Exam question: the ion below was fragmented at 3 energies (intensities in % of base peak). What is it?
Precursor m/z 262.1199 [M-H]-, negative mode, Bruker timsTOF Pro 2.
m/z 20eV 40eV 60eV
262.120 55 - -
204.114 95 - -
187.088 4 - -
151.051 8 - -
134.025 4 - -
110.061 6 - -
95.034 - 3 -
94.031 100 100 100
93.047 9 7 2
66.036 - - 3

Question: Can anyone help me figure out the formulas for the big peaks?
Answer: 204.114 C11H14N3O-; 94.031 C5H4NO-
Question: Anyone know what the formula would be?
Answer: C13H17N3O3
Question: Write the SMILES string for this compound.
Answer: CC1NC(=O)CCC1NC(=O)COc1cccnc1
